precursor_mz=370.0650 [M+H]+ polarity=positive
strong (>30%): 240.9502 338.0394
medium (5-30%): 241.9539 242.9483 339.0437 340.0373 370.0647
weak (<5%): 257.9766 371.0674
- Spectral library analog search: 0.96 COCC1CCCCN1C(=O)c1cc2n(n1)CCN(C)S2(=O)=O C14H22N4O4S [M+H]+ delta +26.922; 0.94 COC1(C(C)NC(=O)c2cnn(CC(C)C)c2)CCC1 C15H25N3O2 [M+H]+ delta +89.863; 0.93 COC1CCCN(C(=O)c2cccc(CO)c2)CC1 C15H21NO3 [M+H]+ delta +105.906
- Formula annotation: C16H20BrNO4
- Annotated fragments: 338.0394 C15H17BrNO3+, 240.9502 C9H6BrO3+
- Which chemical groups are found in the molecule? amide; methoxy; benzene ring; aryl bromide
- Putative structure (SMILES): c1(Br)cc(C(=O)NC(C)C2(OC)CCC2)cc2c1OCCO2
- Name: 8-bromo-N-[1-(1-methoxycyclobutyl)ethyl]-2,3-dihydro-1,4-benzodioxine-6-carboxamide
- MS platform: Bruker timsTOF Pro 2
- Energy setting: 20 eV
- Collision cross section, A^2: 180.7
